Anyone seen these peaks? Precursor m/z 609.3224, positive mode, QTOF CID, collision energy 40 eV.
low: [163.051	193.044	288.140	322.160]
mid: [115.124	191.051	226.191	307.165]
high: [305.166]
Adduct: [2M+H]+
Formula: C12H24N4O3S
Precursor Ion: C24H49N8O6S2+
Fragments: 226.191 C12H24N3O+; 115.124 C6H15N2+
Smiles: CC1CN(C)CCN1C(=O)C1CCN(S(N)(=O)=O)CC1
